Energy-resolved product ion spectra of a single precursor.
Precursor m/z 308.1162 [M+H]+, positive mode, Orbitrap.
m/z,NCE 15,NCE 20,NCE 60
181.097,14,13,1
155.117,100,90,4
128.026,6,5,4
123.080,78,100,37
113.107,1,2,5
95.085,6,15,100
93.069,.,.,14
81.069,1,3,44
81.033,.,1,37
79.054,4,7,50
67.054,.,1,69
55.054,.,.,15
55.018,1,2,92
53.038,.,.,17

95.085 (C7H11+) becomes the base peak at high energy, while 155.117 (C8H15N2O+) holds that role at low energy.
Fragments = 181.097 C9H13N2O2+; 155.117 C8H15N2O+; 123.080 C8H11O+; 95.085 C7H11+; 93.069 C7H9+; 81.069 C6H9+; 81.033 C5H5O+; 79.054 C6H7+
Formula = C15H18ClN3O2
Class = N-phenylureas
Smiles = O=C(NNC(=O)C1C2CCCCC21)Nc1ccc(Cl)cc1
